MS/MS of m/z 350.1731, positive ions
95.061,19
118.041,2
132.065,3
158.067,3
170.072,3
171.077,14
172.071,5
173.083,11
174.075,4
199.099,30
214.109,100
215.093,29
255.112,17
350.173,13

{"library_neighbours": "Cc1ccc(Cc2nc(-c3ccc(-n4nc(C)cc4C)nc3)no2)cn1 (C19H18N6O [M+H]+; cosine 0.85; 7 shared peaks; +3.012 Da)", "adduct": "[M+H]+", "candidate_formulas": "C18H19N7O (+2.0 ppm), C10H20F5N7O (+2.5 ppm), C17H29ClFNOS (+4.5 ppm), C18H24FN3OS (+9.8 ppm); 50 CHNOPSFCl formulas within 10 ppm", "formula": "C18H19N7O", "fragments": "255.112 C13H13N5O+; 214.109 C11H12N5+; 95.061 C5H7N2+", "rdbe": "13", "groups": "pyridine, pyrazole", "smiles": "Cc1cc(C)nn1-c1ccc(-c2noc(CCc3cnn(C)c3)n2)cn1", "name": "2-(3,5-dimethyl-1H-pyrazol-1-yl)-5-{5-[2-(1-methyl-1H-pyrazol-4-yl)ethyl]-1,2,4-oxadiazol-3-yl}pyridine", "instrument": "Bruker timsTOF Pro 2", "collision_energy": "40 eV", "ccs": "193.0"}
